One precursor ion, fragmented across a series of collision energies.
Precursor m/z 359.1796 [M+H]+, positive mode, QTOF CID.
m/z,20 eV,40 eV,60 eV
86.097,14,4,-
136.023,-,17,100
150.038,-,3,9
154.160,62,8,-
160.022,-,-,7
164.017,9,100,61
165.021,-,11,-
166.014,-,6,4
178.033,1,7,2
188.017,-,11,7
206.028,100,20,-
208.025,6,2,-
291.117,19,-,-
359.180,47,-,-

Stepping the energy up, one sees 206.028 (C10H8NO2S+) lose its lead to 136.023 (C7H6NS+).
Question: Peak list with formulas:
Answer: 291.117 C15H19N2O2S+; 206.028 C10H8NO2S+; 188.017 C10H6NOS+; 164.017 C8H6NOS+; 154.160 C10H20N+; 136.023 C7H6NS+; 86.097 C5H12N+
Question: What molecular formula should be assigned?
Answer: C20H26N2O2S
Question: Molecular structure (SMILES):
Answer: O=C1Nc2ccccc2SC1CC(=O)N(C1CCCC1)C1CCCC1
